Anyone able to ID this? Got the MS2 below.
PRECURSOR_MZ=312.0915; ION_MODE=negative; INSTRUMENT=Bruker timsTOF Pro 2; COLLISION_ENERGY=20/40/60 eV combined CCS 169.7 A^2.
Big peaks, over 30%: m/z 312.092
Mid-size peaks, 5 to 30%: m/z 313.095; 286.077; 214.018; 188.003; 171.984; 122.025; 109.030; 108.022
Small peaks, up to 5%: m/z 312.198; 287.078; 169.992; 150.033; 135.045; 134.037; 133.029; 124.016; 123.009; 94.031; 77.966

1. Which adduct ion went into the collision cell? [M-H]-
2. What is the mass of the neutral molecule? 313.0984
3. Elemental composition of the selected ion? C14H18NO5S-
4. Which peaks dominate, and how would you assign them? 286.077 C12H16NO5S-; 214.018 C8H8NO4S-; 188.003 C6H6NO4S-; 171.984 C6H4O4S-; 169.992 C6H4NO3S-; 134.037 C8H6O2-; 109.030 C6H5O2-; 108.022 C6H4O2-
5. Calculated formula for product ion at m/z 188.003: C6H6NO4S-
6. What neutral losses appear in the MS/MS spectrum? C2H2 (acetylene) to 286.077
7. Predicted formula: C14H19NO5S
8. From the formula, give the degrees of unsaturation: 6
9. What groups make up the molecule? alcohol, sulfonamide, benzene ring
10. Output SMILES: OC1CCCC1CNS(=O)(=O)c1cccc2c1OCCO2
11. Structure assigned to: N-{[(1S,2R)-2-hydroxycyclopentyl]methyl}-2,3-dihydro-1,4-benzodioxine-5-sulfonamide
